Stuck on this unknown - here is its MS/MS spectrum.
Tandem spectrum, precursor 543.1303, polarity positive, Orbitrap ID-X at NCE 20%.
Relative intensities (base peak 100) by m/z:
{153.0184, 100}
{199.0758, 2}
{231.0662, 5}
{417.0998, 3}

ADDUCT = [M+H]+
FRAGMENTS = 417.0998 C24H17O7+; 231.0662 C13H11O4+; 153.0184 C7H5O4+
FORMULA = C30H22O10
GROUPS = ketone; phenol; benzene ring
NAME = Chamaejasmine
SMILES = c1cc(C2Oc3cc(O)cc(O)c3C(=O)C2C2C(=O)c3c(O)cc(O)cc3OC2c2ccc(O)cc2)ccc1O
